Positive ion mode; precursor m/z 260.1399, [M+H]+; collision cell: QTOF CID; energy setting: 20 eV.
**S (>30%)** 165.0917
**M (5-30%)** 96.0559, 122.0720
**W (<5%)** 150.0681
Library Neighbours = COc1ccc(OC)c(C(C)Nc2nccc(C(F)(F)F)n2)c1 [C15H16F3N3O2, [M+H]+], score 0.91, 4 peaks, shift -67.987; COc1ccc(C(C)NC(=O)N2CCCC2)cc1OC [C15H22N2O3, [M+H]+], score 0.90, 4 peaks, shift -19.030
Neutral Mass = 259.1321
Candidate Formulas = C6H19ClFN7O (+1.0 ppm), C9H20F3N3S (-1.5 ppm), C14H17N3O2 (+2.1 ppm), C7H14FN9O (+8.1 ppm); 12 CHNOPSFCl formulas within 10 ppm
Formula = C14H17N3O2
Precursor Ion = C14H18N3O2+
Fragments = 165.0917 C10H13O2+; 122.0720 C6H8N3+; 96.0559 C4H6N3+
Smiles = COc1ccc(C(C)Nc2ncccn2)cc1OC
